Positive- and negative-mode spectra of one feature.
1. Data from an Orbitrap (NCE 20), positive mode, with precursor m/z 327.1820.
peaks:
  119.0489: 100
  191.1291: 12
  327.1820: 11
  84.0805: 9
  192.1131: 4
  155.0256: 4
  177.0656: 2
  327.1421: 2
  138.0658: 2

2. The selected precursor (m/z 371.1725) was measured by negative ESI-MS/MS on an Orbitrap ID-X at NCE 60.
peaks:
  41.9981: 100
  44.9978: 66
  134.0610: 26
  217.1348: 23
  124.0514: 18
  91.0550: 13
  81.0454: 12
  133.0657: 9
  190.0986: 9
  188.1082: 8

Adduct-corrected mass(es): 326.1747 from 327.1820 as [M+H]+; 326.1743 from 371.1725 as [M+HCOO]-.
{"formula": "C18H22N4O2", "fragments": "from the [M+HCOO]- precursor, 217.1348 C13H17N2O-; 134.0610 C8H8NO-; 124.0514 C5H6N3O-; 91.0550 C7H7-; 41.9981 CNO-", "smiles": "Cc1cc(C(=O)N2CCC(NC(=O)c3ccccc3C)CC2)n[nH]1"}
